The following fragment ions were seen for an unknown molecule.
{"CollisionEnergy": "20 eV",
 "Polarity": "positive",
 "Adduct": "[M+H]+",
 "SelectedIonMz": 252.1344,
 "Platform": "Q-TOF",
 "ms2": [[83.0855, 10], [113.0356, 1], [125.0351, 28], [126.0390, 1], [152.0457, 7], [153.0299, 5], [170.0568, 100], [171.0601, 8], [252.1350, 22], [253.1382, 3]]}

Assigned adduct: [M+H]+. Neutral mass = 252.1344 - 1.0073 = 251.1271 Da.
Only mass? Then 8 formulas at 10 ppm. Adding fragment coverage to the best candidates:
C12H17N3O3 +0.5 ppm, 92%
C7H18ClN7O +3.9 ppm, 91%
C10H22NO4P -6.1 ppm, 92%
Coverage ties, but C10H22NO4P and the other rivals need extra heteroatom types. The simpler C12H17N3O3 is right (+0.5 ppm; RDBE 6).
Assigned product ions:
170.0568 C6H8N3O3+, loss of C6H10
153.0299 C6H5N2O3+, loss of C6H13N
152.0457 C6H6N3O2+, loss of C6H12O
125.0351 C5H5N2O2+, loss of C7H13NO
83.0855 C6H11+, loss of C6H7N3O3
Annotation: O=C(Cn1cc(C(=O)O)cn1)NC1CCCCC1, C12H17N3O3
